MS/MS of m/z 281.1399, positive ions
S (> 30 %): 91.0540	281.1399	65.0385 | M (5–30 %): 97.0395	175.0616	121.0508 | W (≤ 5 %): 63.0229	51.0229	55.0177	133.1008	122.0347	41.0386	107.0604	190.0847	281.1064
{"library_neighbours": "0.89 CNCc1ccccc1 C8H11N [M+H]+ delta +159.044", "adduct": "[M+H]+", "formula": "C16H16N4O", "smiles": "CCC(Cc1ccccc1)c1nc(-c2ncccn2)no1", "instrument": "Orbitrap ID-X, MSn scans merged into one pseudo-MS2", "collision_energy": "NCE 20/30/40/60 merged"}
